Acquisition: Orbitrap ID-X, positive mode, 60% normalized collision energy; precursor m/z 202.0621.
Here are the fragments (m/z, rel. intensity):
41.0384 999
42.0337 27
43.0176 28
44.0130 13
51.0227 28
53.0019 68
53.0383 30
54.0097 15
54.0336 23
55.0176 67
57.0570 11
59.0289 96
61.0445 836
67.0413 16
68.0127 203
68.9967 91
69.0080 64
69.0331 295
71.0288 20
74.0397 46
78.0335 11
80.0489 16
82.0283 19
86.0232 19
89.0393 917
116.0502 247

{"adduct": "[M+H]+", "formula": "C7H8FN3O3", "smiles": "O=C(O)c1cn(C2COCC2F)nn1"}
